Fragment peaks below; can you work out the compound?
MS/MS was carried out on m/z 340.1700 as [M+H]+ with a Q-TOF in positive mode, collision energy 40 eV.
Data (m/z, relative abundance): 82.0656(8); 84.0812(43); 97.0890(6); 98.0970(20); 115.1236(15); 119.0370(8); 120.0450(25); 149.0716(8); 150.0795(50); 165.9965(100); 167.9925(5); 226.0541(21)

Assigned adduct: [M+H]+. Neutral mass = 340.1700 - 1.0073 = 339.1627 Da.
At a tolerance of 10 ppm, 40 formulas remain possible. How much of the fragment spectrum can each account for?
C16H25N3O3S +3.1 ppm, 98%
C11H26ClN7OS +5.7 ppm, 69%
C9H19F6N7 +6.2 ppm, 66%
C13H27ClFN5S -9.6 ppm, 83%
Top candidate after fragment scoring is C16H25N3O3S at +3.1 ppm with RDBE 6.
Interpreting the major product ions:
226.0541 C10H12NO3S+, loss of C6H14N2
165.9965 C7H4NO2S+, loss of C9H22N2O
150.0795 C8H10N2O+, loss of C8H16NO2S
120.0450 C7H6NO+, loss of C9H20N2O2S
84.0812 C5H10N+, loss of C11H16N2O3S; tetrahydropyridinium (piperidine type)
Likely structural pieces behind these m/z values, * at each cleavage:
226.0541 *C(=O)c1ccccc1NS(=O)(=O)CCC
165.9965 *CS(=O)(=O)Nc1ccccc1*
150.0795 *CNC(=O)c1ccccc1N*
84.0812 *C1CCCNC1
The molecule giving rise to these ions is c1(C(=O)NCC2CCCNC2)ccccc1NS(=O)(=O)CCC (C16H25N3O3S).
